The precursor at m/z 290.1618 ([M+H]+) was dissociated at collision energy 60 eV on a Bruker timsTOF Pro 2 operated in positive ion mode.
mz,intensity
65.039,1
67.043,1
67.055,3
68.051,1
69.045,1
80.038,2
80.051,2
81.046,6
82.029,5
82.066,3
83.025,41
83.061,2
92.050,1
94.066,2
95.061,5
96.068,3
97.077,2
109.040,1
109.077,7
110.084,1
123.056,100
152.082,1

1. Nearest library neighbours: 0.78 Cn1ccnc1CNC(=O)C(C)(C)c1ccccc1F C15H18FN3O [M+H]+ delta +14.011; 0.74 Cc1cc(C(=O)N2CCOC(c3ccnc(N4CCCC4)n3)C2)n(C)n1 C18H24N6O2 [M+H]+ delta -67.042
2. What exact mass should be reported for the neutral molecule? 289.1539
3. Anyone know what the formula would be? C14H19N5O2
4. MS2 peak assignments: 123.056 C6H7N2O+; 109.077 C6H9N2+; 83.025 C3H3N2O+; 82.029 C4H4NO+; 81.046 C4H5N2+
5. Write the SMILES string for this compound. Cc1cc(C(=O)N2CCC(c3nc(C)no3)CC2)n(C)n1
